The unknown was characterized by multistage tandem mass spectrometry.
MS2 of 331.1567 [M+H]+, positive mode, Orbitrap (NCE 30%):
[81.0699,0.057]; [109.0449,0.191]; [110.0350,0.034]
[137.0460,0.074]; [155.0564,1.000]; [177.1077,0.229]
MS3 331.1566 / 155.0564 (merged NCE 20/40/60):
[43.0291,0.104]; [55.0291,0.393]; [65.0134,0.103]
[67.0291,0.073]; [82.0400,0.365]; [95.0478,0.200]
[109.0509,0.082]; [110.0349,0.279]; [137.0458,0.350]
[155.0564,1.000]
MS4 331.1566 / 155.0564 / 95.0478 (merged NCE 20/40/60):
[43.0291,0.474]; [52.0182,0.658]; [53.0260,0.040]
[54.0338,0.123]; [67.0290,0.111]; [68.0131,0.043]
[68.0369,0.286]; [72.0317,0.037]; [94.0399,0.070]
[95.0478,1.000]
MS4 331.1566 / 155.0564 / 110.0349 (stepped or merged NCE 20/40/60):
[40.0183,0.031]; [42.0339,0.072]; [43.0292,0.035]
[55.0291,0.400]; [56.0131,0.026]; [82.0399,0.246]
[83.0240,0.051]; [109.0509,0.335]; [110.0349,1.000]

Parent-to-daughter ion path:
C17H20FN4O2+, minus C12H13F gives C5H7N4O2+, minus CH2NO2 gives C4H5N3+
C17H20FN4O2+, minus C12H13F gives C5H7N4O2+, minus CH3NO gives C4H4N3O+
FORMULA	C17H19FN4O2
SMILES	O=C(NO)c1cnc(NC2(c3cccc(F)c3)CCCCC2)nc1
